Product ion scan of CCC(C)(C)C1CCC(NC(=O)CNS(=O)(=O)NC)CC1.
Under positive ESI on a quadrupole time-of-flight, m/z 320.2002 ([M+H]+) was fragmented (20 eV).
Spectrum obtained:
97.102	7
137.002	12
170.191	2
227.212	100
289.158	74
Collision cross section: 185.7
